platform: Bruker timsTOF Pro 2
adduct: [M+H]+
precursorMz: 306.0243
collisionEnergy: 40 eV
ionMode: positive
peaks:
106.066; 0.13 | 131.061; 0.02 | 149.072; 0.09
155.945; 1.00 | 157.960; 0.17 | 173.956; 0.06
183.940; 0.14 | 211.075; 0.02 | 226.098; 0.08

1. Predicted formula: C13H12BrN3O
2. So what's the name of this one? 3-bromo-N-(3-ethylpyridin-2-yl)pyridine-2-carboxamide
3. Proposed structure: CCc1cccnc1NC(=O)c1ncccc1Br
